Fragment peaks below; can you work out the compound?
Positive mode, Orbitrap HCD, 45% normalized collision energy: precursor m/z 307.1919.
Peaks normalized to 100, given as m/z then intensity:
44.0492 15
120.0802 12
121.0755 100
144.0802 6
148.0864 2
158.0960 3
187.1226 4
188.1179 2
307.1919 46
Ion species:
[M+H]+
exact_mass_neutral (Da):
306.1844
Which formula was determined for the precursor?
C19H23N4+
Label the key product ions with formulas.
121.0755 C7H9N2+, 120.0802 C8H10N+, 44.0492 C2H6N+
From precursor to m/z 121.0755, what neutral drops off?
C12H14N2
Which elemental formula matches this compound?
C19H22N4
double_bond_equivalents:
11
Inferred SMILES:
c1ccc(N2CC3CN(c4cc(C5CC5)ncn4)CC3C2)cc1
